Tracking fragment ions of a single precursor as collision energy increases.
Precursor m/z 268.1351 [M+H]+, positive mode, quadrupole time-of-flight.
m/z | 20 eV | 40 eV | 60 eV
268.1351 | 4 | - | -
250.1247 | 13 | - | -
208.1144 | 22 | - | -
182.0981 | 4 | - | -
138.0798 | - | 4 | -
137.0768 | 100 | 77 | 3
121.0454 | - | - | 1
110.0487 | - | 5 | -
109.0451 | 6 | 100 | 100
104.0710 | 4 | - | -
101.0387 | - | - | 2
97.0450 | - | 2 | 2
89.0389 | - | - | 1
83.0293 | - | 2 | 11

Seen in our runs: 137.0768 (C9H10F+) tops the low-energy scan, 109.0451 (C7H6F+) tops the high-energy scan.
FRAGMENTS: 250.1247 C14H17FNO2+; 208.1144 C12H15FNO+; 137.0768 C9H10F+; 109.0451 C7H6F+
FORMULA: C14H18FNO3
SMILES: CC(CC(=O)O)NC(=O)C(C)(C)c1cccc(F)c1
